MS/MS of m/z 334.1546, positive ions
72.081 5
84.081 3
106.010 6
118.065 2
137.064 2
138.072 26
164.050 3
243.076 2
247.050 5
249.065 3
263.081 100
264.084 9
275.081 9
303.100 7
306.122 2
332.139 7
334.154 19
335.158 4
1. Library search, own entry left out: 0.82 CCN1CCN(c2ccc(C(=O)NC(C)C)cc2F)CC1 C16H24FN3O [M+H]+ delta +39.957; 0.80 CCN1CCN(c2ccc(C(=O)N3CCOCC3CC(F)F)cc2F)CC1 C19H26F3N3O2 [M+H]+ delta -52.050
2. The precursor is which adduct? [M+H]+
3. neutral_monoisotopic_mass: 333.1464
4. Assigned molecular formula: C15H19F4N3O
5. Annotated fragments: 303.100 C13H13F4N3O+, 275.081 C12H11F4N2O+, 263.081 C11H11F4N2O+, 249.065 C10H9F4N2O+, 247.050 C10H7F4N2O+, 164.050 C9H7FNO+, 106.010 C3H2F2NO+, 72.081 C4H10N+
6. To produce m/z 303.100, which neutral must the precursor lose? C2H7
7. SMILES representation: CCN1CCN(c2ccc(C(=O)NCC(F)(F)F)cc2F)CC1
8. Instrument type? Bruker timsTOF Pro 2
9. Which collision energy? 40 eV
10. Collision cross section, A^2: 183.6
